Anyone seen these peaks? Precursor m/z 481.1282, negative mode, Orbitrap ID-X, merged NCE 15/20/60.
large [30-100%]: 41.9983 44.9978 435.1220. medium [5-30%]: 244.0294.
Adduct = [M+HCOO]-
Neutral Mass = 436.1302
Precursor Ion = C24H22ClN4O5-
Neutral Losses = CH2O2 (formic acid from the adduct) to 435.1220
Formula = C23H21ClN4O3
Rdbe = 15
Smiles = C(C)(NC(=O)Cn1cccc1-c1nc(-c2cccc(Cl)c2)no1)c1ccc(OC)cc1
